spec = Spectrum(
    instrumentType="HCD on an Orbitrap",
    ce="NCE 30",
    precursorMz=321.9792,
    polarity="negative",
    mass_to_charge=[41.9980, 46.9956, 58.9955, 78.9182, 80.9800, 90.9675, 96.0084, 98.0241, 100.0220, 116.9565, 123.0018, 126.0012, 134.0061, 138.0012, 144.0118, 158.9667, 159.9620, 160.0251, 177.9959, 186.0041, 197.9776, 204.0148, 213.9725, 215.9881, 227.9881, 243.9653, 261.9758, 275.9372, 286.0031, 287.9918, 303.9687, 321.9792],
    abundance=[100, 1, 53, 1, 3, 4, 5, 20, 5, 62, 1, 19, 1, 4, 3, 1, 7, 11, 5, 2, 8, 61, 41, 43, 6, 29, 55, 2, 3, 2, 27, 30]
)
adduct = [M-H]-
neutral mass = 322.9875
formula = C11H14ClNO2S3
diagnostic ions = 41.9980 = cyanate
smiles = O=C(NCC1(O)CSCCSC1)c1ccc(Cl)s1
